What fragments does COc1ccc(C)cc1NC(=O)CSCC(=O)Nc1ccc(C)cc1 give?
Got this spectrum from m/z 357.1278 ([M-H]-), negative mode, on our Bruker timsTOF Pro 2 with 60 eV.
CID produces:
{106.066, 80} C7H8N-,{121.053, 100} C7H7NO-,{144.046, 65} C9H6NO-
{148.040, 38} C8H6NO2-,{150.038, 16} C8H8NS-,{159.032, 34}
{160.040, 20} C9H6NO2-,{174.056, 9}
CCS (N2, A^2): 188.9
